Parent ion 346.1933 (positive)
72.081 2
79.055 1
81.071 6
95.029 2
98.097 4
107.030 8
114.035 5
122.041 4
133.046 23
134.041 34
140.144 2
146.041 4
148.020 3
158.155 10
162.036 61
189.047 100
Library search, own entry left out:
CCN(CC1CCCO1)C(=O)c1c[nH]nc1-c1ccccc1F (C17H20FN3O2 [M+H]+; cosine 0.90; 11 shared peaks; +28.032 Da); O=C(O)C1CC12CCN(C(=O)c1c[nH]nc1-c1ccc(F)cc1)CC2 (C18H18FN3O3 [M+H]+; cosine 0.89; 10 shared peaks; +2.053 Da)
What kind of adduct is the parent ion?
[M+H]+
Monoisotopic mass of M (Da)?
345.1853
Which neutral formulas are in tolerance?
C14H27F4N3S (-0.5 ppm), C10H26F2N7O2P (+1.9 ppm), C19H24FN3O2 (+2.2 ppm), C17H29FNO3P (-2.6 ppm), C22H23N3O (+5.5 ppm); 40 CHNOPSFCl formulas within 10 ppm
Which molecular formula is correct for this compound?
C19H24FN3O2
Product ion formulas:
189.047 C10H6FN2O+, 158.155 C9H20NO+, 146.041 C9H5FN+, 98.097 C6H12N+, 81.071 C6H9+
Substructures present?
amide; benzene ring; pyrazole; aryl fluoride
Proposed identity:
3-(2-fluorophenyl)-N-[(oxan-2-yl)methyl]-N-propyl-1H-pyrazole-4-carboxamide
Resolved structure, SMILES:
CCCN(CC1CCCCO1)C(=O)c1c[nH]nc1-c1ccccc1F
MS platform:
Bruker timsTOF Pro 2
Energy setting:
60 eV
CCS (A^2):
179.2
